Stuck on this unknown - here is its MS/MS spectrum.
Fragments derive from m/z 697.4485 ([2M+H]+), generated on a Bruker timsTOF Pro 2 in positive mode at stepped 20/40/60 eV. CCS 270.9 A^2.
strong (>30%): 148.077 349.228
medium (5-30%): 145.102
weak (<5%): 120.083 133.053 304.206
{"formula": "C23H28N2O", "smiles": "Cc1ccccc1C1CC(N(C(=O)c2ccc(C(C)N)cc2)C2CC2)C1"}
